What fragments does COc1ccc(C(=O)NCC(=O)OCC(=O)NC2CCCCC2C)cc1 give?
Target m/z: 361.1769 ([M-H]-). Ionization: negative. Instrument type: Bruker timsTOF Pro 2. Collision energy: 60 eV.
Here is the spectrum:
#质荷比 | 相对强度 | 归属
92.0273 | 57 | C6H4O-
107.0510 | 14 | C7H7O-
112.1137 | 5 | C7H14N-
120.0217 | 100 | C7H4O2-
131.0383 | 11 | C8H5NO-
151.0417 | 2 | C8H7O3-
170.1187 | 8 | C9H16NO2-
175.0278 | 29 | C9H5NO3-
CCS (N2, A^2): 188.3
